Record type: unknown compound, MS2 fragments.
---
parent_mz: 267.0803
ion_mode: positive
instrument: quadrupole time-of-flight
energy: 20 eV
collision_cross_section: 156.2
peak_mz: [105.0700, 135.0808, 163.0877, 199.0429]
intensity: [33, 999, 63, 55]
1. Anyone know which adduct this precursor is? [M+H]+
2. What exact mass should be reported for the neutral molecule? 266.0725
3. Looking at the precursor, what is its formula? C12H15N2O3S+
4. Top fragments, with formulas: 199.0429 C9H11O3S+, 135.0808 C9H11O+, 105.0700 C8H9+
5. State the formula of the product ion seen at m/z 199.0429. C9H11O3S+
6. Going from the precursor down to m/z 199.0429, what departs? C3H4N2
7. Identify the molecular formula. C12H14N2O3S
8. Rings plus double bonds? 7
9. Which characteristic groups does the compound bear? methoxy, benzene ring, pyrazole
10. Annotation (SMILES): COc1cc(S(=O)(=O)n2cccn2)c(C)cc1C
